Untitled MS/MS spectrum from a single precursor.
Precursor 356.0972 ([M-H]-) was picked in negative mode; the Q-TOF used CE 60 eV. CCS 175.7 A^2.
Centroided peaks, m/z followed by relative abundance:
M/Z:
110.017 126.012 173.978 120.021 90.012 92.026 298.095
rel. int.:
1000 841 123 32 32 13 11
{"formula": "C16H20FNO5S", "rdbe": "7", "smiles": "O=C(O)COc1ccc(S(=O)(=O)N2CCCC(C3CC3)C2)cc1F"}
